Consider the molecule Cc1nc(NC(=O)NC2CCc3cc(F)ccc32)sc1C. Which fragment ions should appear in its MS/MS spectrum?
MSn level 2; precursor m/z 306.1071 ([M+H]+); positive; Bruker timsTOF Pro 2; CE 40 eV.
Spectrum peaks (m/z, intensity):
87.027 = 3.6
109.046 = 5.0 C7H6F+
115.055 = 15.3
129.049 = 34.3
133.046 = 7.6 C9H6F+
135.061 = 100.0 C9H8F+
155.028 = 11.4 C6H7N2OS+
172.055 = 2.3 C6H10N3OS+
